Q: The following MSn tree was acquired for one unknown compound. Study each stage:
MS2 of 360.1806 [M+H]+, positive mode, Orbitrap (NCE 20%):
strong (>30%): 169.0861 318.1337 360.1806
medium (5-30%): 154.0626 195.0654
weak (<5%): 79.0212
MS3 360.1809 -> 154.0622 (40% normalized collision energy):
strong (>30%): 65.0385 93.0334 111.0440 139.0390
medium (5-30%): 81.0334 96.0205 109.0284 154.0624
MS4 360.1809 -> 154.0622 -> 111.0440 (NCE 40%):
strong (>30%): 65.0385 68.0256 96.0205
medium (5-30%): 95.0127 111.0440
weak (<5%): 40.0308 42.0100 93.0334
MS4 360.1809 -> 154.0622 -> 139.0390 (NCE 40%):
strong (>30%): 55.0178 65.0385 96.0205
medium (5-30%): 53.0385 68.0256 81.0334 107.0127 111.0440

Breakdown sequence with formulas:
C20H26NO5+ -(C12H16NO2)-> C8H10O3+ -(C2H3O)-> C6H7O2+
C20H26NO5+ -(C12H16NO2)-> C8H10O3+ -(CH3)-> C7H7O3+
1. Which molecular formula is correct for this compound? C20H25NO5
2. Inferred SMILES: COc1cc(C(=O)Nc2cc(C)c(O)cc2C(C)C)cc(OC)c1OC
3. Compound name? N-(4-Hydroxy-2-isopropyl-5-methylphenyl)-3,4,5-trimethoxybenzamide
